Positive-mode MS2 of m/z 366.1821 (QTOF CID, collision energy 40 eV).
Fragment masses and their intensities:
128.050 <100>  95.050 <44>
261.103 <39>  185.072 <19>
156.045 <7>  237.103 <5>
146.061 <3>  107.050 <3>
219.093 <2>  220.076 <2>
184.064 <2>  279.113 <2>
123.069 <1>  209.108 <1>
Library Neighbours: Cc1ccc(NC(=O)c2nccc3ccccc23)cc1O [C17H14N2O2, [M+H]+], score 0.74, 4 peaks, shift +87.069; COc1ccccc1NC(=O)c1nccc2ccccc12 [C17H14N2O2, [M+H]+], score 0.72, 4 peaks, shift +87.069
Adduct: [M+H]+
Formula: C21H23N3O3
Fragments: 261.103 C17H13N2O+, 128.050 C9H6N+, 95.050 C6H7O+
Smiles: Cc1ccc(C(CNC(=O)c2ccc3ccccc3n2)N2CCOCC2)o1
Name: N-[2-(5-methylfuran-2-yl)-2-(morpholin-4-yl)ethyl]quinoline-2-carboxamide
